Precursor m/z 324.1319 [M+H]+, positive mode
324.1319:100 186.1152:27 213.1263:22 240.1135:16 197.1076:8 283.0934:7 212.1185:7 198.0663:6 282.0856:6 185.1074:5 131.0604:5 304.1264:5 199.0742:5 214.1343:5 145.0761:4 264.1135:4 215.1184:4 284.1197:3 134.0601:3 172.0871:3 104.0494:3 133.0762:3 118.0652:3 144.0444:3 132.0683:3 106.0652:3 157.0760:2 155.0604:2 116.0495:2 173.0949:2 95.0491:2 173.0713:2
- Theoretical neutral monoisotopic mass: 323.1245
- Candidate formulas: C16H16F3N3O (+0.2 ppm), C13H26ClN3S2 (-3.2 ppm), C14H21F3NO2P (-4.9 ppm); 20 CHNOPSFCl formulas within 5 ppm
- Molecular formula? C16H16F3N3O
- Parent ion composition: C16H17F3N3O+
- Annotated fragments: 283.0934 C13H12F3N3O+; 240.1135 C14H14N3O+; 212.1185 C13H14N3+; 197.1076 C13H13N2+; 186.1152 C12H14N2+
- Substructure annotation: amide; benzene ring; imidazole; trifluoromethyl
- Write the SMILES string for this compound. O=C(CC(F)(F)F)Nc1cccc(-c2cn3c(n2)CCCC3)c1
- Instrument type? Orbitrap ID-X, MSn scans merged into one pseudo-MS2
- CE: stepped or merged NCE 20/40/60/75
